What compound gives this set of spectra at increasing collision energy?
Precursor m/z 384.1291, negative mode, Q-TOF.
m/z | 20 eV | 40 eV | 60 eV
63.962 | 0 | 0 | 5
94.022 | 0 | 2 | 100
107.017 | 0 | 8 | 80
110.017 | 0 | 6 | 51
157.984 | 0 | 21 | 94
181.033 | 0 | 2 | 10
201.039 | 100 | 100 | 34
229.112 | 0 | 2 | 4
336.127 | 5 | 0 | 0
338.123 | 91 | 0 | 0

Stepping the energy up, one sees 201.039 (C9H10FO2S-) lose its lead to 94.022 (C6H3F-).
1. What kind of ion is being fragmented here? [M+HCOO]-
2. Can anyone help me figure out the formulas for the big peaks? 338.123 C17H21FNO3S-, 201.039 C9H10FO2S-, 157.984 C6H3FO2S-, 107.017 C3H7O2S-, 94.022 C6H3F-
3. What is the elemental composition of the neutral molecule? C17H22FNO3S
4. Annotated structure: CC(C)S(=O)(=O)c1ccc(F)c(C(=O)NCC2CC=CCC2)c1
